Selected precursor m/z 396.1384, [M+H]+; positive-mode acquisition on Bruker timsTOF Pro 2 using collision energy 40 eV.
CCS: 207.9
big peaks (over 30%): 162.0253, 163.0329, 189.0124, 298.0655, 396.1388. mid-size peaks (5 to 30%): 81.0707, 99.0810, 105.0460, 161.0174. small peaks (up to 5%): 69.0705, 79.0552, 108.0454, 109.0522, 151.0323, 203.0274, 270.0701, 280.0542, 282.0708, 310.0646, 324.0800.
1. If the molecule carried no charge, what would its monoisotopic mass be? 395.1304
2. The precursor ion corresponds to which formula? C21H22N3O3S+
3. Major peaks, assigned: 298.0655 C15H12N3O2S+; 189.0124 C9H5N2OS+; 163.0329 C8H7N2S+; 162.0253 C8H6N2S+; 161.0174 C8H5N2S+
4. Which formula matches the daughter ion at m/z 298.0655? C15H12N3O2S+
5. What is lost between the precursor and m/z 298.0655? C6H10O
6. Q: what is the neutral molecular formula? C21H21N3O3S
7. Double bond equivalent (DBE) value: 13
8. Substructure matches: amide, benzene ring, pyridine, thiazole
9. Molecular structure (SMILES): O=C(Nc1ccc(OCC2CCOCC2)cc1)c1cnc(-c2ccncc2)s1
10. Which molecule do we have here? N-{4-[(oxan-4-yl)methoxy]phenyl}-2-(pyridin-4-yl)-1,3-thiazole-5-carboxamide
